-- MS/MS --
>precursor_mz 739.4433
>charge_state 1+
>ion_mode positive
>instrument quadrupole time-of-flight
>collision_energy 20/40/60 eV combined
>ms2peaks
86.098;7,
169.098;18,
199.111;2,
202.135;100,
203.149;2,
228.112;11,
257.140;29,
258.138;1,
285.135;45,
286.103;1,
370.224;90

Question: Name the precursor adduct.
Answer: [2M+H]+
Question: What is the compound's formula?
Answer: C20H27N5O2
Question: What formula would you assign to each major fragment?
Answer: 370.224 C20H28N5O2+; 285.135 C15H17N4O2+; 257.140 C14H17N4O+; 228.112 C13H14N3O+; 202.135 C12H16N3+; 169.098 C8H13N2O2+; 86.098 C5H12N+
Question: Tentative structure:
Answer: O=C(CNC(=O)N1CCN(c2cccc3[nH]ccc23)CC1)N1CCCCC1
